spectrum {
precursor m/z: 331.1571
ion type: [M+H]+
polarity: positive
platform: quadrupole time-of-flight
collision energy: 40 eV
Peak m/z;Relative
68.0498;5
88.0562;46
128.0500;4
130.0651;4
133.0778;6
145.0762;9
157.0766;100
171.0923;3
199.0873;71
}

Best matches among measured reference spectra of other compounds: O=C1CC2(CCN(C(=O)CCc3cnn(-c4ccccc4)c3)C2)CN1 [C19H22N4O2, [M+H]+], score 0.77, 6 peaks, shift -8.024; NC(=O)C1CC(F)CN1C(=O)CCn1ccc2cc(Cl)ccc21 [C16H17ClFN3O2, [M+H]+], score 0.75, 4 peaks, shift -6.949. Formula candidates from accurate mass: C17H19FN4O2 (+1.9 ppm), C11H21F3N4O4 (-5.0 ppm), C12H28ClN2O4P (+7.0 ppm), C12H22N6O3S (+7.3 ppm), C12H17F3N8 (-9.1 ppm); 50 CHNOPSFCl formulas within 10 ppm. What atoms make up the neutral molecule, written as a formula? C17H19FN4O2. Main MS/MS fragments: 157.0766 C7H10FN2O+; 145.0762 C9H9N2+; 133.0778 C5H10FN2O+; 128.0500 C9H6N+; 88.0562 C4H7FN+; 68.0498 C4H6N+. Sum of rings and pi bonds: 10. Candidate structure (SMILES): C(N)(=O)C1CC(F)CN1C(=O)CCc1cnn(-c2ccccc2)c1.
